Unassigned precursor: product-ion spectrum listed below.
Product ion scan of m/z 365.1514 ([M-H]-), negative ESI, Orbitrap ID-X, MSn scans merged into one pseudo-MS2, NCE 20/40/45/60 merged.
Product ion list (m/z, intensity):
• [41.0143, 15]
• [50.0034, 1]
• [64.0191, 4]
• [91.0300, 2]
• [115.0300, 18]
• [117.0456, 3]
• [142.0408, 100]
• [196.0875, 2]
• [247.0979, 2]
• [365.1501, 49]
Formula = C22H18N6
Name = Rilpivirine
Smiles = Cc1cc(C=CC#N)cc(C)c1Nc1ccnc(Nc2ccc(C#N)cc2)n1
